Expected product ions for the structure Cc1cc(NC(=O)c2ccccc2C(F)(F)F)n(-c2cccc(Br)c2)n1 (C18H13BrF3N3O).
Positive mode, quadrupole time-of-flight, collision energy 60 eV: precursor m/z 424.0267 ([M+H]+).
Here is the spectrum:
145.0265/100.0 C7H4F3+
155.0612/2.4
156.0687/2.4 C10H8N2+
173.0217/74.8 C8H4F3O+
256.0858/3.5 C17H10N3+
283.0726/2.6
284.0818/6.3
285.0894/2.6
CCS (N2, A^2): 182.8
